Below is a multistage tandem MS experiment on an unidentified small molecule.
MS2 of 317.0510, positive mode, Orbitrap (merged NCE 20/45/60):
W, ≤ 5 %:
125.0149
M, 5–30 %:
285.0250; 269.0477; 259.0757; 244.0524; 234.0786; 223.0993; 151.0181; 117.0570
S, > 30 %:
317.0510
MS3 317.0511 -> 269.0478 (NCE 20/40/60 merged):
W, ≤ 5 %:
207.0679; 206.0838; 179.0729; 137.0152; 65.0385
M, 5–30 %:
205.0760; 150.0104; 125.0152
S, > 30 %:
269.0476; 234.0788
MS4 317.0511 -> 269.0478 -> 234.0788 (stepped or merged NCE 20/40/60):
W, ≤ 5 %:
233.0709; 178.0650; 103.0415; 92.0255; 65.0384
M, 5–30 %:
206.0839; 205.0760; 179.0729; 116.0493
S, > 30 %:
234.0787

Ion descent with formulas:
C16H14ClN2OS+ -(CH4S)-> C15H10ClN2O+ -(Cl)-> C15H10N2O+
1. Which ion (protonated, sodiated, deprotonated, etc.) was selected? [M+H]+
2. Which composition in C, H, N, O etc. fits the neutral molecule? C16H13ClN2OS
3. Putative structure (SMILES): COc1ccccc1-n1c(-c2ccc(Cl)cc2)c[nH]c1=S
